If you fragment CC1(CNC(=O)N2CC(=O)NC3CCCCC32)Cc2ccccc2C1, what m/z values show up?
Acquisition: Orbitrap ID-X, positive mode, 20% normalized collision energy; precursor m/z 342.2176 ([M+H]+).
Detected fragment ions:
81.070 (42), 101.035 (93), 127.123 (415), 153.102 (181), 155.118 (999), 181.097 (720), 342.217 (525)
